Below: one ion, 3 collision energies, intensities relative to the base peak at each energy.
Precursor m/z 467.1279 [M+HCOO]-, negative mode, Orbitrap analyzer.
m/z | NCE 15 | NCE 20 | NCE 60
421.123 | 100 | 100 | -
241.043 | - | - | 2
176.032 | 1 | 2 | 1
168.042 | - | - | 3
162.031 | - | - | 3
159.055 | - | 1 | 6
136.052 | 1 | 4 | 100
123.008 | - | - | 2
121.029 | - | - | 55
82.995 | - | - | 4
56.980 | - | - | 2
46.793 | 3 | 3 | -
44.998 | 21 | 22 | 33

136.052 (C8H8O2-) becomes the base peak at high energy, while 421.123 (C23H21N2O4S-) holds that role at low energy.
Q: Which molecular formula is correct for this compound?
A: C23H22N2O4S
Q: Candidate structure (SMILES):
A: COc1ccc(CC(=O)Nc2ccc3c(c2)N(C(=O)c2cccs2)CC3)cc1OC
